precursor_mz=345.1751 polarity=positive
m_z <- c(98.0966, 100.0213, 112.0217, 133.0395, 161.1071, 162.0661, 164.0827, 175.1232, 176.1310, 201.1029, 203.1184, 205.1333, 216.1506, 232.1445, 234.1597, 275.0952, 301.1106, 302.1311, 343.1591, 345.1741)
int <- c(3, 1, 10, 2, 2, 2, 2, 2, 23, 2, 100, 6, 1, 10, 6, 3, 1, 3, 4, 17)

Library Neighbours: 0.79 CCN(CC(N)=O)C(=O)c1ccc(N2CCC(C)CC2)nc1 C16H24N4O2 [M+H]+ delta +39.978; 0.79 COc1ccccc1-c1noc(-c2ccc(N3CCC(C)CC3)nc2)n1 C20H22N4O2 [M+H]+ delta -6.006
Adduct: [M+H]+
Candidate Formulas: C13H19F3N8 (-1.9 ppm), C18H24N4OS (+2.2 ppm), C12H26F2N4O3S (-4.5 ppm); 50 CHNOPSFCl formulas within 10 ppm
Formula: C18H24N4OS
Fragments: 234.1597 C13H20N3O+; 232.1445 C13H18N3O+; 203.1184 C12H15N2O+; 176.1310 C11H16N2+; 112.0217 C5H6NS+
Rdbe: 9
Smiles: Cc1ncc(CN(C)C(=O)c2ccc(N3CCC(C)CC3)nc2)s1
Instrument: Bruker timsTOF Pro 2
Collision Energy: 40 eV
Ccs: 189.0
